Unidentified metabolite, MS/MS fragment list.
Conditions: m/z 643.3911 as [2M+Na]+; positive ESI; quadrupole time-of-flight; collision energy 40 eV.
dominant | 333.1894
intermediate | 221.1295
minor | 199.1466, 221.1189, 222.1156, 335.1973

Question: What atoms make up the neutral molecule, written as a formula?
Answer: C15H26N4O3
Question: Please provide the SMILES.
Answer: CC(C)c1nc(CNC(C(=O)N2CCOCC2)C(C)C)no1
